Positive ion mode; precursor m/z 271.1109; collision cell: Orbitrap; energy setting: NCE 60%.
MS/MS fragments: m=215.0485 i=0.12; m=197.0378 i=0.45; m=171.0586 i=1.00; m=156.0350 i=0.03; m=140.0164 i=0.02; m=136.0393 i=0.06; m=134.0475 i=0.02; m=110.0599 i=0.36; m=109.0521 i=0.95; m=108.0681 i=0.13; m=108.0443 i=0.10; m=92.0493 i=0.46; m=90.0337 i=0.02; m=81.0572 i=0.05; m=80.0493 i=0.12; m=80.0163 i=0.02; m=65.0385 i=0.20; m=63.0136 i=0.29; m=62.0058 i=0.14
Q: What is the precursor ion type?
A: [M+H]+
Q: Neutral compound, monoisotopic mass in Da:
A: 270.1038
Q: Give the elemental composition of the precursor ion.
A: C12H19N2O3S+
Q: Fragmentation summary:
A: 197.0378 C8H9N2O2S+, 171.0586 C7H11N2OS+, 110.0599 C6H8NO+, 109.0521 C6H7NO+, 92.0493 C6H6N+, 80.0493 C5H6N+, 65.0385 C5H5+, 62.0058 CH4NS+
Q: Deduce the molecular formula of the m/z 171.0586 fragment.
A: C7H11N2OS+
Q: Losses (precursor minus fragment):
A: C5H8O2 (C5H8O2 (Boc group as isobutene + CO2)) to 171.0586
Q: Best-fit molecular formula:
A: C12H18N2O3S
Q: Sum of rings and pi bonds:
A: 5
Q: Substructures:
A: carbamate; benzene ring
Q: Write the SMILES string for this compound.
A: CC(C)(C)OC(=O)Nc1cccc(S(C)(=N)=O)c1
